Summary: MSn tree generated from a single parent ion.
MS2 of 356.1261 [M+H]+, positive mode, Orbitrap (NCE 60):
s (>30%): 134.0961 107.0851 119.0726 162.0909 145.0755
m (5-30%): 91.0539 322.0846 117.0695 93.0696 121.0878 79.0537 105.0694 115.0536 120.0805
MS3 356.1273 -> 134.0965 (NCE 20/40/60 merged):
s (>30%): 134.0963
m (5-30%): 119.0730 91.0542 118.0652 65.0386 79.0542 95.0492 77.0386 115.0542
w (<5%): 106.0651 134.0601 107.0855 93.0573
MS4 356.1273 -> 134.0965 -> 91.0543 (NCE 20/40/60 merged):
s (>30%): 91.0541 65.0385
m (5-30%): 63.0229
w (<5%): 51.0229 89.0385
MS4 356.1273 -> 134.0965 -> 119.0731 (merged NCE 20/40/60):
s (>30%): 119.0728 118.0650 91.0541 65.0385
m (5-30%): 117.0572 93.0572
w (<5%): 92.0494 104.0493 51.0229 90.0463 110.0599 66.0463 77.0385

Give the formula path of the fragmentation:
C18H19ClN5O+ -(C9H7ClN4O)-> C9H12N+ -(C2H5N)-> C7H7+
C18H19ClN5O+ -(C9H7ClN4O)-> C9H12N+ -(CH3)-> C8H9N+
What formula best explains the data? C18H18ClN5O
In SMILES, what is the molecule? Cc1nc(C(C)C)ccc1C(=O)Nc1ccn(-c2ncccc2Cl)n1
Common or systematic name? N-[1-(3-chloropyridin-2-yl)-1H-pyrazol-3-yl]-2-methyl-6-(propan-2-yl)pyridine-3-carboxamide
